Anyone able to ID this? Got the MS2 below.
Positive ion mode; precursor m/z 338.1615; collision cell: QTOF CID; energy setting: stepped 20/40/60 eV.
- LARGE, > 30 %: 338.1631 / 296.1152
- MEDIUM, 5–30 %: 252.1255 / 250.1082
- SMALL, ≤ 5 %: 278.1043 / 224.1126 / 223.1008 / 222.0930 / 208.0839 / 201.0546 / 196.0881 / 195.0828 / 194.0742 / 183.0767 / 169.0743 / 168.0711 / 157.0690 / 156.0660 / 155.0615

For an [M+H]+ ion, the uncharged species has mass 338.1615 - 1.0073 = 337.1542 Da.
Considering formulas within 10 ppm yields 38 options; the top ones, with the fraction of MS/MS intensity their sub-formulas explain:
C18H19N5O2 +1.0 ppm, 95%
C13H22F3N5S -1.7 ppm, 93%
C10H23N7O4S +3.0 ppm, 90%
C13H20ClN9 +3.6 ppm, 84%
C11H24FN7S2 +7.0 ppm, 85%
Since C18H19N5O2 explains more fragment intensity than any rival, it was chosen (+1.0 ppm, RDBE 12).
Fragment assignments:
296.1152 C15H14N5O2+, loss of propene (C3H6)
278.1043 C15H12N5O+, loss of C3H8O
252.1255 C14H14N5+, loss of C4H6O2
250.1082 C14H12N5+, loss of C4H8O2
194.0742 C12H8N3+, loss of C6H12N2O2
Parts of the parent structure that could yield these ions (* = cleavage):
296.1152 *n1ncc2c(C(=O)O)cc(C=Cc3cc4n(n3)CCC4)nc21
278.1043 *C(=O)c1cc(C=Cc2cc3n(n2)CCC3)nc2c1cnn2*
252.1255 *c1cc(C=Cc2cc3n(n2)CCC3)nc2c1cnn2*
250.1082 *c1cc(C=Cc2cc3n(n2)CCC3)nc2c1cnn2*
Assigned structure CC(C)n1ncc2c(C(=O)O)cc(C=Cc3cc4n(n3)CCC4)nc21; molecular formula C18H19N5O2.
